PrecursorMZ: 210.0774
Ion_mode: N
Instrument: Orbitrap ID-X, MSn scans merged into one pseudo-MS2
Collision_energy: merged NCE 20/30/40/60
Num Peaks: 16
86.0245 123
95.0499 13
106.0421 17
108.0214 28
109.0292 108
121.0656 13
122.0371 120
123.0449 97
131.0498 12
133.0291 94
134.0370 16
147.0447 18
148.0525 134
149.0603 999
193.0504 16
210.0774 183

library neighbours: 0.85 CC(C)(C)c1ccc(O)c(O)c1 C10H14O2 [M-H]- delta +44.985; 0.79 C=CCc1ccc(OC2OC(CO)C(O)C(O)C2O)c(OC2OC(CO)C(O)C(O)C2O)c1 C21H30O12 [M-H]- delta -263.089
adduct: [M-H]-
formula: C10H13NO4
fragments: 149.0603 C9H9O2-; 148.0525 C9H8O2-; 86.0245 C3H4NO2-
smiles: CC(N)(Cc1ccc(O)c(O)c1)C(=O)O
name: methyldopa
